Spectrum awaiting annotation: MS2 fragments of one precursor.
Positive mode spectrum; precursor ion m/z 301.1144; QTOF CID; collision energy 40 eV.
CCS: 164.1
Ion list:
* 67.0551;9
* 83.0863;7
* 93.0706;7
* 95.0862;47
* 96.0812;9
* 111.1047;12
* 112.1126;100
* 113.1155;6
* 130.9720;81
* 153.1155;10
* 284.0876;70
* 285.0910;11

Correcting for [M+H]+, the parent compound comes out at 301.1144 - 1.0073 = 300.1071 Da.
Formula: C14H21ClN2OS, +2.7 ppm, RDBE 5 (one of 44 candidates at 10 ppm).
Consistent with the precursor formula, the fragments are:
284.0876 C14H19ClNOS+, loss of ammonia (H3N)
130.9720 C5H4ClS+, loss of C9H18N2O
112.1126 C7H14N+, loss of C7H8ClNOS
111.1047 C7H13N+, loss of C7H9ClNOS
95.0862 C7H11+, loss of C7H11ClN2OS
These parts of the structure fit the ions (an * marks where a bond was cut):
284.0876 *CC1C(C)CCCN1C(=O)CCc1cc(Cl)cs1
130.9720 *Cc1cc(Cl)cs1
111.1047 *CC1C(C)CCCN1*
These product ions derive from CC1CCCN(C(=O)CCc2cc(Cl)cs2)C1CN, molecular formula C14H21ClN2OS.
Stereo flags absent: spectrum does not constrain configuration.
